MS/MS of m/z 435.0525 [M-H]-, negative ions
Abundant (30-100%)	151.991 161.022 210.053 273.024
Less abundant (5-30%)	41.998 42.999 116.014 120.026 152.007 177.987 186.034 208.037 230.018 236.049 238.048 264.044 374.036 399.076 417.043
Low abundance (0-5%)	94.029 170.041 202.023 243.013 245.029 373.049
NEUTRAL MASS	436.0609
FORMULA	C19H13BClF3N2O4
FRAGMENTS	417.043 C19H10BClF3N2O3-, 399.076 C19H11BF3N2O4-, 152.007 C6H4BClNO-, 151.991 C7H3ClNO-, 94.029 C5H4NO-, 41.998 CNO-
SMILES	O=C(Nc1ccc(Cl)cc1B(O)O)c1ccc(Oc2ccc(C(F)(F)F)cc2)nc1
NAME	HSL-IN-1
INSTRUMENT	Orbitrap ID-X
COLLISION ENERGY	60% (normalized)
